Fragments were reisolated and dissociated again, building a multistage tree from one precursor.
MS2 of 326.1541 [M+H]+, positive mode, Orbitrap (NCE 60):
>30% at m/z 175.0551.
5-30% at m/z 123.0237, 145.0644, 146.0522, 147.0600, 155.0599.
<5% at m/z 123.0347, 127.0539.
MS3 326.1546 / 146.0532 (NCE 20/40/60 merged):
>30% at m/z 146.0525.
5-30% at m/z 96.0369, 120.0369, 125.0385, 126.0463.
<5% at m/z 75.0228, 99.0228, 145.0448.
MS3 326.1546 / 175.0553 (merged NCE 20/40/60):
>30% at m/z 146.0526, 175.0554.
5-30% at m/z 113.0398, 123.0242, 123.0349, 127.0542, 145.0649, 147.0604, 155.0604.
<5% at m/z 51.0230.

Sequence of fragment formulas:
C20H21FNO2+, minus C10H14NO2 gives C10H7F+
C20H21FNO2+, minus C9H13NO gives C11H8FO+
Formula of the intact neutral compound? C20H20FNO2. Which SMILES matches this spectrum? CC(NCc1ccc(-c2ccc(F)cc2)o1)C(O)c1ccccc1.
